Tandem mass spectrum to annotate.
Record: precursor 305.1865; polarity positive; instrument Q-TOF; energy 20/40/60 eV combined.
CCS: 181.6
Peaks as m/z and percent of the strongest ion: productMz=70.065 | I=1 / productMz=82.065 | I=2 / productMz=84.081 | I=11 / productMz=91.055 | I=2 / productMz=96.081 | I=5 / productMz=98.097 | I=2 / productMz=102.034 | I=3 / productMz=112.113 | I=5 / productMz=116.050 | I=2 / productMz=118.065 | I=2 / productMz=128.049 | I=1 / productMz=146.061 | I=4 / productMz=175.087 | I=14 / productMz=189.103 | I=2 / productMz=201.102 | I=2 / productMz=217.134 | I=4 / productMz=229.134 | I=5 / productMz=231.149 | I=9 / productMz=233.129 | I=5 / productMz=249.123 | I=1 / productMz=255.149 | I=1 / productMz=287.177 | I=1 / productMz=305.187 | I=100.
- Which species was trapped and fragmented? [M+H]+
- Looking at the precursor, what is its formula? C17H25N2O3+
- Top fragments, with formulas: 231.149 C14H19N2O+, 175.087 C10H11N2O+, 84.081 C5H10N+
- What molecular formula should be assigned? C17H24N2O3
- Annotated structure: COCC1CN(CCOc2ccc(C#N)cc2)CC(C)(C)O1
